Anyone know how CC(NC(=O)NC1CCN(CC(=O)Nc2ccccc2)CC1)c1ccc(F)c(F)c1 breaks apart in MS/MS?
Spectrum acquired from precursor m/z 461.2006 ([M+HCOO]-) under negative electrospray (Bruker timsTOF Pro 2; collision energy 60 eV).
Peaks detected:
232.146 100 C13H18N3O-
149.071 3 C8H9N2O-
139.087 4 C7H11N2O-
113.021 15 C6H3F2-
92.051 33 C6H6N-
CCS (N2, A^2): 214.5
